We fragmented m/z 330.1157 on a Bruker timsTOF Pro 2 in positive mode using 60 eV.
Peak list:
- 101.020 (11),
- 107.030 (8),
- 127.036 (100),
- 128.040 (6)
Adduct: [M+H]+
Formula: C15H17F2NO5
Name: 3-{N-[(3,4-difluorophenyl)methyl]-1-(1,4-dioxan-2-yl)formamido}propanoic acid
Smiles: O=C(O)CCN(Cc1ccc(F)c(F)c1)C(=O)C1COCCO1
